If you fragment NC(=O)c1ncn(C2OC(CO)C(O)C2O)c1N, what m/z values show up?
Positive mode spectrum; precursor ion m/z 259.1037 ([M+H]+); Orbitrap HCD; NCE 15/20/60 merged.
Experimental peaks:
BEGIN PEAKS
> 127.0614|100 (C4H7N4O+)
> 128.0453|70
> 110.0348|35 (C4H4N3O+)
> 57.0334|6 (C3H5O+)
> 259.1040|5 (C9H15N4O5+)
> 55.0177|5 (C3H3O+)
> 55.0290|4
> 242.0777|4 (C9H12N3O5+)
> 82.0398|3 (C3H4N3+)
END PEAKS
